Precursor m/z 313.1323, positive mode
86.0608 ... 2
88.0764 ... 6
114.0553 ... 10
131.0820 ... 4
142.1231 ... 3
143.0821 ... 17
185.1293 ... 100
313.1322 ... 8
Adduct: [M+H]+. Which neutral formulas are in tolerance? C14H26Cl2O3 (-2.8 ppm), C15H21ClN2O3 (+3.1 ppm), C13H25FO3S2 (+6.8 ppm), C18H17FN2O2 (-7.6 ppm), C9H19F2N6O2P (-8.0 ppm); 43 CHNOPSFCl formulas within 10 ppm. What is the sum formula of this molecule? C15H21ClN2O3. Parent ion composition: C15H22ClN2O3+. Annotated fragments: 185.1293 C9H17N2O2+, 143.0821 C6H11N2O2+, 131.0820 C5H11N2O2+, 114.0553 C5H8NO2+, 88.0764 C4H10NO+. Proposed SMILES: CCC(CNC(=O)N1CCCCO1)Oc1ccccc1Cl. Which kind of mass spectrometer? Bruker timsTOF Pro 2. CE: 20 eV. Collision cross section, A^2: 170.1.
